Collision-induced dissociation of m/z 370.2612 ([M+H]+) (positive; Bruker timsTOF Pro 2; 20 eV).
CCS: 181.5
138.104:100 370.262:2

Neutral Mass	369.2529
Formula	C21H31N5O
Precursor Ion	C21H32N5O+
Groups	amide; secondary amine; benzene ring; piperidine; imidazole
Smiles	c1(N(C)C)ncc(CNC2CCN(C(=O)CCc3ccccc3)CC2)n1C
